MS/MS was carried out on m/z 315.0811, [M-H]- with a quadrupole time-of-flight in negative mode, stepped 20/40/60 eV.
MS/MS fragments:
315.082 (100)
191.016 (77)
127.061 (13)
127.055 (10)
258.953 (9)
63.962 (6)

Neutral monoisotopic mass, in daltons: 316.0882
What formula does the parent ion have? C16H15N2O3S-
Fragmentation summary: 191.016 C10H7O2S-, 63.962 O2S-
m/z 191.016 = C10H7O2S-
Identify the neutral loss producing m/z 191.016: C6H8N2O
Molecular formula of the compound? C16H16N2O3S
Sum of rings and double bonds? 10
Substructures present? benzene ring
Can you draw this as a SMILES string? CC(C)c1noc(CS(=O)(=O)c2ccc3ccccc3c2)n1
